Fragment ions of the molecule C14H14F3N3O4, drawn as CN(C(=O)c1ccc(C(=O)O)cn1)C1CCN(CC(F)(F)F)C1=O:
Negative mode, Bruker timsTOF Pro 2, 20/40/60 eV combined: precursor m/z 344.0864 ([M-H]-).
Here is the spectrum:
**BIG PEAKS (>30%)** 280.0909 [C13H12F2N3O2-],344.0870 [C14H13F3N3O4-]
**MID-SIZE PEAKS (5-30%)** 260.0846 [C13H11FN3O2-],300.0974 [C13H13F3N3O2-]
**SMALL PEAKS (<5%)** 133.0770 [C8H9N2-],203.0628,237.0720,240.0781 [C13H10N3O2-],252.0960
CCS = 180.8
